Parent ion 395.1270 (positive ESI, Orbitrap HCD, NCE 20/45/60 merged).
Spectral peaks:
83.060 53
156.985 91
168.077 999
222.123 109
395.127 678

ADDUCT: [M+H]+
NEUTRAL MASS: 394.1208
FORMULA: C18H20ClFN4O3
RDBE: 10
GROUPS: amide, aniline nitrogen, benzene ring, piperidine, pyrimidine, aryl fluoride, aryl chloride
SMILES: Cn1cc(N2CCC(NC(=O)c3cc(F)cc(Cl)c3)CC2)c(=O)n(C)c1=O
